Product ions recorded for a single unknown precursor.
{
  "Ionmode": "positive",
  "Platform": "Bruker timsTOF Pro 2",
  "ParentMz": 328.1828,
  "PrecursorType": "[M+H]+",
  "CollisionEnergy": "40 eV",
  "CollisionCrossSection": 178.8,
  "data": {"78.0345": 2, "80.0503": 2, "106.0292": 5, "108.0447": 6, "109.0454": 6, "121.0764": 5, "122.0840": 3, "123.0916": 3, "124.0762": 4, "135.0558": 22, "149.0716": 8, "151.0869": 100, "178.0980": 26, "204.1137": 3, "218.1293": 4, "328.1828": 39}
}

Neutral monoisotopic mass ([M+H]+): 328.1828 - 1.0073 = 327.1755 Da
formula_candidates=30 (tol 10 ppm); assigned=C19H22FN3O; error=+2.5 ppm; rdbe=10
Reading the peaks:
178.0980 C9H12N3O+, loss of C10H11F
151.0869 C8H11N2O+, loss of C11H12FN
149.0716 C8H9N2O+, loss of C11H14FN
135.0558 C7H7N2O+, loss of C12H16FN
109.0454 C7H6F+, loss of C12H17N3O; fluorobenzyl
108.0447 C6H6NO+, loss of C13H17FN2
106.0292 C6H4NO+, loss of C13H19FN2
Observed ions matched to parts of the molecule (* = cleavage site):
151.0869 *C(=O)c1ccc(N(C)C)nc1
149.0716 *C(=O)c1ccc(N(C)C)nc1
109.0454 *Cc1ccc(F)cc1
106.0292 *C(=O)c1ccc(*)nc1
Output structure CN(C)c1ccc(C(=O)N2CCC(Cc3ccc(F)cc3)C2)cn1, formula C19H22FN3O.
